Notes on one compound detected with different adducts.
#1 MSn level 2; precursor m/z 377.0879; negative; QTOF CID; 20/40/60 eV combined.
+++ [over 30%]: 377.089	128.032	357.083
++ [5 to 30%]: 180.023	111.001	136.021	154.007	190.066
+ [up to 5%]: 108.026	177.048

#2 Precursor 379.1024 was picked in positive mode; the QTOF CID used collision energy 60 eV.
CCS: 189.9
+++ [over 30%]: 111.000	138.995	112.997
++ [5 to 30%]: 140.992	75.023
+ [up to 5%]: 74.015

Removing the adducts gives 378.0952 from 377.0879 as [M-H]-; 378.0951 from 379.1024 as [M+H]+.
Q: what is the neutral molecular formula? C19H17ClF2N2O2. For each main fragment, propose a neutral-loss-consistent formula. from the [M+H]+ precursor, 75.023 C6H3+; 74.015 C6H2+. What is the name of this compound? 1-(4-chlorobenzoyl)-N-(2,5-difluorophenyl)piperidine-3-carboxamide. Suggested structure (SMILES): N1(C(=O)c2ccc(Cl)cc2)CCCC(C(=O)Nc2cc(F)ccc2F)C1.
